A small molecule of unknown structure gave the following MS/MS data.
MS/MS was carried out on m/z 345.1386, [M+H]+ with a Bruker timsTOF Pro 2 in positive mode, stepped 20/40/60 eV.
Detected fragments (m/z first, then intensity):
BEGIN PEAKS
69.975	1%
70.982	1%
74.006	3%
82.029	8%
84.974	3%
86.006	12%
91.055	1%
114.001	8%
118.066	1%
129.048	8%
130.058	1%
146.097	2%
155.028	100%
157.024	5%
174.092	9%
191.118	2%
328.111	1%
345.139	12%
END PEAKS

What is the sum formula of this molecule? C17H20N4O2S. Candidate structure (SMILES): n1sc(NC)c(C(=O)NCc2cccc(N3CCCC3=O)c2)c1C.
